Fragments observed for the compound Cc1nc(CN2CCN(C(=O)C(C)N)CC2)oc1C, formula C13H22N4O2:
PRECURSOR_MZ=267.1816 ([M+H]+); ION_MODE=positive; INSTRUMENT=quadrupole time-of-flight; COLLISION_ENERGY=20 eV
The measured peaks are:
87.0924:3[C4H11N2+] 99.0924:8[C5H11N2+] 110.0609:20[C6H8NO+] 153.1032:6[C8H13N2O+] 158.1295:8[C7H16N3O+] 170.1296:27[C8H16N3O+] 196.1454:100[C10H18N3O+] 267.1824:31[C13H23N4O2+]
